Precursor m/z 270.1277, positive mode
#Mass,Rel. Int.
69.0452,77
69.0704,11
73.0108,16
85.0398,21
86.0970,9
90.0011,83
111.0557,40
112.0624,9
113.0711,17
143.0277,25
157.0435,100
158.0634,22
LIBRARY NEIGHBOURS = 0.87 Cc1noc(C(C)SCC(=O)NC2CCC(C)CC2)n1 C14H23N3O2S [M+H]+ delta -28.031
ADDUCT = [M+H]+
FORMULA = C12H19N3O2S
SMILES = Cc1noc(C(C)SCC(=O)NC2CCCC2)n1
INSTRUMENT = Bruker timsTOF Pro 2
COLLISION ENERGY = 40 eV
CCS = 163.5
